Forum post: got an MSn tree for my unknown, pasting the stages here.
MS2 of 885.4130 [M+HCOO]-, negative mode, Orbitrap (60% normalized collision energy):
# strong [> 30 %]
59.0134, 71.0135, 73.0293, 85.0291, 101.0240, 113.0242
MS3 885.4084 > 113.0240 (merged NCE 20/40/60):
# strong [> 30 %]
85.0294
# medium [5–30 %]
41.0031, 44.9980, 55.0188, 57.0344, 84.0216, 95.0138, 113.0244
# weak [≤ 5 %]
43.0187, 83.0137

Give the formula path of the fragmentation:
C43H65O19- -(C38H60O16)-> C5H5O3-
Elemental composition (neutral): C42H64O17. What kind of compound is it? Organooxygen compounds / Carbohydrates and carbohydrate conjugates. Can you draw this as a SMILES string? C1(OCC2OC(OC3C(C)OC(OC4CCC5(C)C(CCC67CCC(C8=CC(=O)OC8)C(C)(CCC65)C7=O)C4)CC3OC)C(O)C(O)C2O)OC(CO)C(O)C(O)C1O. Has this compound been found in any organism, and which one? Nerium oleander.
